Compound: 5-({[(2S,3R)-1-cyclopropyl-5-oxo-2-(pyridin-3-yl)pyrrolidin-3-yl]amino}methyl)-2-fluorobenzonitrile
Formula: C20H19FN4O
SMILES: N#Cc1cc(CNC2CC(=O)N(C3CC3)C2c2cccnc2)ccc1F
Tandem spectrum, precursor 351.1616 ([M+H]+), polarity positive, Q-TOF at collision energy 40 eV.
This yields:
mz_values: [92.0502, 94.0658, 117.0581, 118.0624, 120.0815, 130.0660, 132.0808, 134.0407, 149.1082, 159.0924, 203.0625, 252.0939]
intensity_values: [186, 141, 52, 69, 72, 49, 198, 999, 410, 50, 268, 67]
annotation: [null, null, null, null, null, null, "C9H10N+", "C8H5FN+", null, null, "C11H8FN2O+", "C15H11FN3+"]
